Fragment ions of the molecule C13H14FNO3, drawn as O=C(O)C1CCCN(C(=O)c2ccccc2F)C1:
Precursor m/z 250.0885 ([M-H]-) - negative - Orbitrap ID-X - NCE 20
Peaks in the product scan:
(93.0341 3) C6H5O-;
(95.0297 60) C6H4F-;
(139.0196 3);
(206.0977 100) C12H13FNO-;
(250.0876 86) C13H13FNO3-
